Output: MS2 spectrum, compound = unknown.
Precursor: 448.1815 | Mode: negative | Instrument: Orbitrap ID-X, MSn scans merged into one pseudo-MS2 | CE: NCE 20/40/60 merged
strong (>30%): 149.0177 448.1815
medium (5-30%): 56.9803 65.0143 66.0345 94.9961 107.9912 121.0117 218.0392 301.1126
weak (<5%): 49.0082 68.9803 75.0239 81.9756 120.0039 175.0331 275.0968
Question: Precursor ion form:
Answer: [M-H]-
Question: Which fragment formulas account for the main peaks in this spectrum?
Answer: 301.1126 C15H17N4OS-, 218.0392 C10H8N3OS-, 149.0177 C7H5N2S-, 75.0239 C6H3-, 66.0345 C4H4N-, 65.0143 C3HN2-
Question: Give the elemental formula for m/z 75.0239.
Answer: C6H3-
Question: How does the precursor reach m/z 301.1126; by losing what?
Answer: C9H9NO
Question: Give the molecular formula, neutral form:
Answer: C24H27N5O2S
Question: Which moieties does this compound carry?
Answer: amide; lactam; tertiary amine; benzene ring; thiophene; pyrazole
Question: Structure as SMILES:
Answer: C1CN(Cc2ccccc2)C(=O)C1N1CCCN(C(=O)c2cc(-c3cccs3)[nH]n2)CC1
Question: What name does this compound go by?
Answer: 1-BENZYL-3-{4-[3-(THIOPHEN-2-YL)-1H-PYRAZOLE-5-CARBONYL]-1,4-DIAZEPAN-1-YL}PYRROLIDIN-2-ONE
